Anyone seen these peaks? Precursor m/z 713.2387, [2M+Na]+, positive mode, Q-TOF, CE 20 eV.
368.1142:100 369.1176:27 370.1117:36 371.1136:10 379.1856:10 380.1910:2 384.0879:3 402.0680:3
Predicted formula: C18H20ClN3O2. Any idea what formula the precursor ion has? C36H40Cl2N6NaO4+.
